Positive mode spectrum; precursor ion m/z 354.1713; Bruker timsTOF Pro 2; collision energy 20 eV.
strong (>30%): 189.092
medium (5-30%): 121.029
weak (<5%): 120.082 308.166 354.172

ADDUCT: [M+H]+
NEUTRAL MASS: 353.1627
CANDIDATE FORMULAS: C15H29Cl2N3O2 (+1.0 ppm), C19H28FNS2 (-2.0 ppm), C12H25FN5O4P (+3.4 ppm), C21H23NO4 (+3.7 ppm); 50 CHNOPSFCl formulas within 10 ppm
FORMULA: C21H23NO4
DIAGNOSTIC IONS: 120.082 = phenylalanine immonium
GROUPS: carboxylic acid; amide; benzene ring
SMILES: O=C(NC(Cc1ccccc1)C(=O)O)c1cccc(OC2CCCC2)c1
NAME: (2R)-2-{[3-(cyclopentyloxy)phenyl]formamido}-3-phenylpropanoic acid
